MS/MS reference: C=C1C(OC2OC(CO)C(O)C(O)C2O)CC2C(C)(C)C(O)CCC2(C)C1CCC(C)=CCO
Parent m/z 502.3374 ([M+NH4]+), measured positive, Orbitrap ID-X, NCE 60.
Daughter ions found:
Ion m/z	intensity (%)	ion
81.0697	96	C6H9+
95.0854	88	C7H11+
105.0698	73	C8H9+
107.0854	78	C8H11+
109.1011	82	C8H13+
119.0855	100	C9H11+
147.1171	66	C11H15+
161.1328	66	C12H17+
